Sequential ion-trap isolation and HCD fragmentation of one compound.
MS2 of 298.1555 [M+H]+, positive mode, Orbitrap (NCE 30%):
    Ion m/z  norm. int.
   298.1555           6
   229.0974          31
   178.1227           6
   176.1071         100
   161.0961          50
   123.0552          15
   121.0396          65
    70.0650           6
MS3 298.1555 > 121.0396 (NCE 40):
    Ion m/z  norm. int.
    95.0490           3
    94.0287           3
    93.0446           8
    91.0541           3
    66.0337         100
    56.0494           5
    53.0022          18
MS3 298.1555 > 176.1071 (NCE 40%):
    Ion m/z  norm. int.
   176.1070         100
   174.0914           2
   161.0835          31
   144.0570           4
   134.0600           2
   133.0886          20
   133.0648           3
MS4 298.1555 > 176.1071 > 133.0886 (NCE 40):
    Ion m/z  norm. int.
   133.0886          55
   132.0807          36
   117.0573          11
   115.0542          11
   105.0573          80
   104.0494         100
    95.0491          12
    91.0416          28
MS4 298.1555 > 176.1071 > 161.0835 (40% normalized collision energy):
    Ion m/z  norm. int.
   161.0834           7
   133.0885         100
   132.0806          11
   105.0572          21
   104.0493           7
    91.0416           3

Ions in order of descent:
C17H20N3O2+ -(C11H15NO)-> C6H5N2O+
C17H20N3O2+ -(C6H6N2O)-> C11H14NO+ -(C2H3O)-> C9H11N+
C17H20N3O2+ -(C6H6N2O)-> C11H14NO+ -(CH3)-> C10H11NO+
FORMULA: C17H19N3O2
SMILES: C1CCN(C(=O)c2cncnc2C)C1c1ccc(OC)cc1
